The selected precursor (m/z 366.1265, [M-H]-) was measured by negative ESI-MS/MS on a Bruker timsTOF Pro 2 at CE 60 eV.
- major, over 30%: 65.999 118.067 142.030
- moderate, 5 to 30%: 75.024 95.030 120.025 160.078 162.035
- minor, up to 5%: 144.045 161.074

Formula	C20H18FN3O3
Smiles	N(C(=O)c1cc(-c2ccccc2F)on1)C(C)c1cccc(NC(C)=O)c1
